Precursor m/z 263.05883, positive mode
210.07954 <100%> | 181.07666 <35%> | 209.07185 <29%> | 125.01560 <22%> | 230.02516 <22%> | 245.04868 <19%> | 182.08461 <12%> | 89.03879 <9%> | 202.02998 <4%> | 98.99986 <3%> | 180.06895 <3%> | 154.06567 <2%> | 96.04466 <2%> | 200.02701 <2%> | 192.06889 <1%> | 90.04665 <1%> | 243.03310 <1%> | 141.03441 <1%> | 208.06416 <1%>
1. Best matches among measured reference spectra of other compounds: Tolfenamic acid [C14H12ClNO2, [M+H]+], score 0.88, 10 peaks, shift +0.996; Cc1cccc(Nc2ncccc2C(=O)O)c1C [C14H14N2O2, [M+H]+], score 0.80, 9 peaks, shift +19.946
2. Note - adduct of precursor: [M+H]+
3. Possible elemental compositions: C6H11ClN8S (-0.1 ppm), C9H12FN2O4P (-1.2 ppm), C13H11ClN2O2 (+2.5 ppm), C8H16F2O3S2 (+2.5 ppm), C9H4F2N8 (-4.4 ppm); 17 CHNOPSFCl formulas within 5 ppm
4. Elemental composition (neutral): C13H11ClN2O2
5. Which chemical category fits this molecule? Organoheterocyclic compounds > Pyridines and derivatives > Pyridinecarboxylic acids and derivatives
6. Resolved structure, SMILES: c1ccc(Cl)c(C)c1Nc1ncccc1C(=O)O
7. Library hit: Clonixin
8. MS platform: Orbitrap ID-X
9. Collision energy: NCE 60%
